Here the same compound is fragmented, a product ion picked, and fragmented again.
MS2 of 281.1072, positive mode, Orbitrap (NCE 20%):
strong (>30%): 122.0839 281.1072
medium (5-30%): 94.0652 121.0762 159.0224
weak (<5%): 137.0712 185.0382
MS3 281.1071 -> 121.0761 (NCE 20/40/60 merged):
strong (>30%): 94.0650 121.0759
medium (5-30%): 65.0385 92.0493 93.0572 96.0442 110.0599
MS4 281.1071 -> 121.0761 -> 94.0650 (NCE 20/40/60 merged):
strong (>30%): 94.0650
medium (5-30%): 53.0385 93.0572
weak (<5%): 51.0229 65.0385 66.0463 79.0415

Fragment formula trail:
C12H17N4O2S+ -(C5H8N2O2S)-> C7H9N2+ -(CHN)-> C6H8N+
{"adduct": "[M+H]+", "formula": "C12H16N4O2S", "smiles": "CCn1cc(S(=O)(=O)N(C)c2cccc(C)n2)cn1"}
